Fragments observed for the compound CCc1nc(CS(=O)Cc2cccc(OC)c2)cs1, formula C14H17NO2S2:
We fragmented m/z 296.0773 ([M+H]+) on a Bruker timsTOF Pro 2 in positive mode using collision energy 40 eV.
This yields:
70.9963 76, 77.0403 40 "C6H5+", 91.0555 182 "C7H7+", 112.0223 86 "C5H6NS+", 121.0655 645 "C8H9O+", 126.0379 356 "C6H8NS+", 127.0457 1000 "C6H9NS+", 158.0731 62
